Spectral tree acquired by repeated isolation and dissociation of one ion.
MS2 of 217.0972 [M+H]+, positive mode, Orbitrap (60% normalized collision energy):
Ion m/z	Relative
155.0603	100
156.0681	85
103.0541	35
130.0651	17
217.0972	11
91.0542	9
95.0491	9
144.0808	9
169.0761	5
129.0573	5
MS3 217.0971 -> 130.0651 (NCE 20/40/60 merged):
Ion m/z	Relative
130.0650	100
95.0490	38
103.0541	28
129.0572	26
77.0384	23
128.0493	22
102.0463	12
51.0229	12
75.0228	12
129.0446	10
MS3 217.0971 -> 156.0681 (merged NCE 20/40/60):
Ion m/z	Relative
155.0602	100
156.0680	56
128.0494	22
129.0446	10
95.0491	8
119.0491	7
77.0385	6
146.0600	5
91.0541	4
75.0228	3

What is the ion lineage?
C12H13N2O2+ -(C2H5O2)-> C10H8N2+
FORMULA: C12H12N2O2
SMILES: Cc1ccc(-n2nc(C(=O)O)cc2C)cc1
